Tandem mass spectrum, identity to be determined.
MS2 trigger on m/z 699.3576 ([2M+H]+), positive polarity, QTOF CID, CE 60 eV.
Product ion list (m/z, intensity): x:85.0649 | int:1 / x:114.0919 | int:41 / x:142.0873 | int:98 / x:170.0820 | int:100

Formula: C16H23N5O4
Rdbe: 8
Groups: amide, lactam, alcohol, piperazine, pyrazole
Smiles: Cn1cc(N2CCN(C(=O)CN3CCCCC(O)C3=O)CC2=O)cn1
